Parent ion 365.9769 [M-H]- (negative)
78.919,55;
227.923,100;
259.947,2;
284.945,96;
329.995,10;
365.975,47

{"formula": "C13H11BrClN5O", "fragments": "284.945 C10H7BrClN2O-, 227.923 C8H4BrClN-, 78.919 Br-", "smiles": "CN(Cc1nnc[nH]1)C(=O)c1[nH]c2ccc(Br)cc2c1Cl", "instrument": "Bruker timsTOF Pro 2", "collision_energy": "20/40/60 eV combined", "ccs": "169.5"}
